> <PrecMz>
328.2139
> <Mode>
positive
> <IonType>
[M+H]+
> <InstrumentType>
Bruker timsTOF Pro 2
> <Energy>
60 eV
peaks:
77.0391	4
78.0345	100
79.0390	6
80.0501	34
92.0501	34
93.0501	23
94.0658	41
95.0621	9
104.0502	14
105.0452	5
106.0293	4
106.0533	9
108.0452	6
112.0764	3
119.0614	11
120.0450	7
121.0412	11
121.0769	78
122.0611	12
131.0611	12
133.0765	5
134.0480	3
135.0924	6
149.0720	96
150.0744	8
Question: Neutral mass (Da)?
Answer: 327.2059
Question: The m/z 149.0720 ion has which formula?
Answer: C8H9N2O+
Question: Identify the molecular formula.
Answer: C18H25N5O
Question: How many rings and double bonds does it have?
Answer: 9
Question: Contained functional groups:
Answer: amide; aniline nitrogen; pyridine; pyrrolidine; pyrazole
Question: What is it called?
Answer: 3-{2-[(3,5-dimethyl-1H-pyrazol-1-yl)methyl]pyrrolidine-1-carbonyl}-N,N-dimethylpyridin-2-amine
Question: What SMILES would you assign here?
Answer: Cc1cc(C)n(CC2CCCN2C(=O)c2cccnc2N(C)C)n1
